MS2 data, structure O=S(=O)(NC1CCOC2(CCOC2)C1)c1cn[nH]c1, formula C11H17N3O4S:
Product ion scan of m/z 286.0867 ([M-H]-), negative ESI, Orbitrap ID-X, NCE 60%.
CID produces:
Product m/z | 66.022 | 67.030 | 82.017 | 129.985
relative abundance | 9 | 100 | 8 | 14
ann | C3H2N2- | C3H3N2- | - | C3H2N2O2S-
